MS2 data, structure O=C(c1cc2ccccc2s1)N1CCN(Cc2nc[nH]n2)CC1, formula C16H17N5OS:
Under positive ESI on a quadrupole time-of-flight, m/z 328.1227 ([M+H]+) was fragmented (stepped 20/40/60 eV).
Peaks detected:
LARGE, 30-100%: m/z 161.006 259.091 328.123
MEDIUM, 5-30%: m/z 89.039 133.011 204.048
SMALL, 0-5%: m/z 285.081
